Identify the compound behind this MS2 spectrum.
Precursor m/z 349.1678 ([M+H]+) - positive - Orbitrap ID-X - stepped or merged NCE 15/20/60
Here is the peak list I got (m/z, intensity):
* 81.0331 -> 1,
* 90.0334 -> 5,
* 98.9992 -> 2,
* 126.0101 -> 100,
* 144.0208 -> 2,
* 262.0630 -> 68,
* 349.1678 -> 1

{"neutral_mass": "348.1605", "precursor_ion": "C19H26ClN2O2+", "fragments": "262.0630 C14H13ClNO2+, 126.0101 C6H5ClN+, 90.0334 C6H4N+", "formula": "C19H25ClN2O2", "rdbe": "8", "groups": "methoxy; secondary amine; benzene ring; pyridine; aryl chloride", "smiles": "CCCCCNCc1ccc(OCc2ccc(Cl)nc2)c(OC)c1"}
